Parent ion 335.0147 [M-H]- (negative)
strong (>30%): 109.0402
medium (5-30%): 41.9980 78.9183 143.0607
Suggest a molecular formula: C13H13BrN4O2
What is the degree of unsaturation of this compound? 9
In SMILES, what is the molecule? Cc1ccc(=O)n(CCNC(=O)c2cncc(Br)c2)n1
Instrument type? Orbitrap ID-X
CE: NCE 60
